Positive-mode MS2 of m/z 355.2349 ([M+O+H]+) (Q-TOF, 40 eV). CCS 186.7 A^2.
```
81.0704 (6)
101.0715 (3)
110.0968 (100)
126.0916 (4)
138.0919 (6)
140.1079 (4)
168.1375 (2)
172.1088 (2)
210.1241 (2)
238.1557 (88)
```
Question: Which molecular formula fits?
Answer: C17H30N4O3
Question: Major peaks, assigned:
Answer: 238.1557 C12H20N3O2+, 138.0919 C8H12NO+, 110.0968 C7H12N+
Question: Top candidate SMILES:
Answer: COC1CCN(C2CCCC2N(C)CC(=O)N2CCNC(=O)C2)C1
